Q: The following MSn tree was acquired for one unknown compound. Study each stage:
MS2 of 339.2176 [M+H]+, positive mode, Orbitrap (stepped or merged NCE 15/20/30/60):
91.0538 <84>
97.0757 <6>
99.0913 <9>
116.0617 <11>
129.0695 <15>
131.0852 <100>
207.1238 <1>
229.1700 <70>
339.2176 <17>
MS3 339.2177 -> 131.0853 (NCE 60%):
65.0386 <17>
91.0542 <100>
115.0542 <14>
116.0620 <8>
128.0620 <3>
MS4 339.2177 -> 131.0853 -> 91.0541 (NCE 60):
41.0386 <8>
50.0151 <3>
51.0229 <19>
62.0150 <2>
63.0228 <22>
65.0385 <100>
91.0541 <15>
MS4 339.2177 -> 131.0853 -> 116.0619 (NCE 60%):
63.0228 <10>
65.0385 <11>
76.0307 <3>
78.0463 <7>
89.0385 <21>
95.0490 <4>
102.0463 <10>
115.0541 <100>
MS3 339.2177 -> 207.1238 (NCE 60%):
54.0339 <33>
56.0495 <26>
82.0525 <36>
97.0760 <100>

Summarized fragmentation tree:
C20H27N4O+ -(C10H16N4O)-> C10H11+ -(C3H4)-> C7H7+
C20H27N4O+ -(C10H16N4O)-> C10H11+ -(CH3)-> C9H8+
C20H27N4O+ -(C10H12)-> C10H15N4O+
formula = C20H26N4O
smiles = CC(=Cc1ccccc1)CN1CCN(C)C(c2nc(C3CC3)no2)C1
